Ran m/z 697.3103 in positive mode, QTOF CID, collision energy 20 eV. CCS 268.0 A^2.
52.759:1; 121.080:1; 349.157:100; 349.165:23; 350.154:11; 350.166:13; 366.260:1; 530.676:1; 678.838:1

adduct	[2M+H]+
neutral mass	348.1508
formula	C18H24N2O3S
smiles	CCOc1cc(C)c(S(=O)(=O)NCc2cccnc2)cc1C(C)C
